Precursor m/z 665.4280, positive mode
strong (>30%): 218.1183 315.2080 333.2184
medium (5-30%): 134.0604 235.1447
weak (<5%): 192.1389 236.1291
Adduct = [2M+H]+
Neutral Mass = 332.2100
Formula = C19H28N2O3
Rdbe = 7
Smiles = Cc1cc(C(=O)NCCC2(O)CCC2)ccc1NC(=O)CC(C)C
Name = N-[2-(1-hydroxycyclobutyl)ethyl]-3-methyl-4-(3-methylbutanamido)benzamide
Instrument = Bruker timsTOF Pro 2
Collision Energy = 20/40/60 eV combined
Ccs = 257.5
